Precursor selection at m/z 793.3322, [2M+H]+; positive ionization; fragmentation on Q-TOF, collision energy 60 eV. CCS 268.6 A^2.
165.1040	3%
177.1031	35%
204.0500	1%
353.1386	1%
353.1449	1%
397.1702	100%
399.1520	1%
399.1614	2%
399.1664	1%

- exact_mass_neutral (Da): 396.1620
- Neutral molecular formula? C21H24N4O2S
- Annotate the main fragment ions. 177.1031 C10H13N2O+
- Translate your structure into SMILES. c1(C)c(C(=O)NCc2ccc(N3CCOCC3)nc2)sc2nc(C)cc(C)c12
- Give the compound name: 3,4,6-trimethyl-N-{[6-(morpholin-4-yl)pyridin-3-yl]methyl}thieno[2,3-b]pyridine-2-carboxamide
